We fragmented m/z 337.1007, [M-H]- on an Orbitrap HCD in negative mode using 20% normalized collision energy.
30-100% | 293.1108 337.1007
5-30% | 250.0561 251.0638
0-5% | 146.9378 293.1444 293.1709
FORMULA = C19H18N2O2S
FRAGMENTS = 293.1108 C18H17N2S-; 251.0638 C15H11N2S-; 250.0561 C15H10N2S-
SMILES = CCC(Sc1nc(-c2ccccc2)c(-c2ccccc2)[nH]1)C(=O)O
NAME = 2-[(4,5-diphenyl-1H-imidazol-2-yl)sulfanyl]butanoic acid
